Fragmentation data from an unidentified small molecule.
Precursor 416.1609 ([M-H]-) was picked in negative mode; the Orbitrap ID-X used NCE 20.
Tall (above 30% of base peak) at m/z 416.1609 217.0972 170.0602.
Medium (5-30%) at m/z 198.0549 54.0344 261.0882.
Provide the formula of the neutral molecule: C24H23N3O4. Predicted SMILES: COc1ccc(OC)c(-c2cc(C(=O)NCc3ccc(-c4ccoc4)cc3)n(C)n2)c1.
